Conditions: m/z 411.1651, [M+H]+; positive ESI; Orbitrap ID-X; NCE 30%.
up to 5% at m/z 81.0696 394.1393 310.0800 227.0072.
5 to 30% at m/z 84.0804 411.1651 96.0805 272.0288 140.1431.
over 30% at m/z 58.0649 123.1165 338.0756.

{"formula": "C20H31BrN2O2", "smiles": "CC(C)c1ccc(OCC(=O)NC2CC(C)(C)NC(C)(C)C2)c(Br)c1"}
